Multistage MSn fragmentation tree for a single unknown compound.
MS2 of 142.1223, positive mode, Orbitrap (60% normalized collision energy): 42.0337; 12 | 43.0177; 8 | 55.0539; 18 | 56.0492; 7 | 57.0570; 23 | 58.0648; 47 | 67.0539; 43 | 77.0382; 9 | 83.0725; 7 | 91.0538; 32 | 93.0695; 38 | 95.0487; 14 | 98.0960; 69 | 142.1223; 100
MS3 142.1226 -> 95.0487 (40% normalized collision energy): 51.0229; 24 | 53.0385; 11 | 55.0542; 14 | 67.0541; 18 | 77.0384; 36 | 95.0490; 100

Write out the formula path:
C8H16NO+ -(C2H9N)-> C6H7O+
Adduct	[M+H]+
Formula	C8H15NO
Np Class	Alkaloids / Ornithine alkaloids / Tropane alkaloids
Name	Tropine
Smiles	CN1C2CCC1CC(O)C2
Reported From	Duboisia myoporoides, Datura inoxia, Hyoscyamus albus, Datura stramonium, among others
